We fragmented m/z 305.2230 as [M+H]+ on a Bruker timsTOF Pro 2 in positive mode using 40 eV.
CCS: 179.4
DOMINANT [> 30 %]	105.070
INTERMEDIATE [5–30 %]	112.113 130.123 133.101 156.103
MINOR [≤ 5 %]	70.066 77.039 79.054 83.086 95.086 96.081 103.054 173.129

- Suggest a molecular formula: C18H28N2O2
- Molecular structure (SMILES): CCC(NC(=O)N1CCC(C)(CO)CC1)c1ccc(C)cc1
- Identity: 4-(hydroxymethyl)-4-methyl-N-[1-(4-methylphenyl)propyl]piperidine-1-carboxamide
